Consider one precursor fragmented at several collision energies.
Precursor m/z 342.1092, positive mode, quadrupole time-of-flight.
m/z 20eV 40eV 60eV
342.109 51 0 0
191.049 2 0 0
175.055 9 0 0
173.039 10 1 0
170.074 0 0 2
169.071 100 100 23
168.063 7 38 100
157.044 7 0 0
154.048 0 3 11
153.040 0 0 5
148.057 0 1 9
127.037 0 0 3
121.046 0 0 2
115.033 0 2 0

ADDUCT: [M+H]+
FRAGMENTS: 168.063 C9H8F2N+, 154.048 C8H6F2N+
FORMULA: C15H17F2N3O2S
SMILES: CCn1cc(S(=O)(=O)N2CCCc3cc(F)cc(F)c32)nc1C
